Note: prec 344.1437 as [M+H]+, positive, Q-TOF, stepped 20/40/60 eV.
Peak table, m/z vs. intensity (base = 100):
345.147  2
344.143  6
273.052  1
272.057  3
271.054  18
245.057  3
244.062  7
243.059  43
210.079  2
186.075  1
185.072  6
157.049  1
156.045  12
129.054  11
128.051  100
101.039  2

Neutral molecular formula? C18H21N3O2S
Canonical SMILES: c1cccc2ccc(C(=O)N3CSCC3C(=O)N(C)C(C)C)nc12
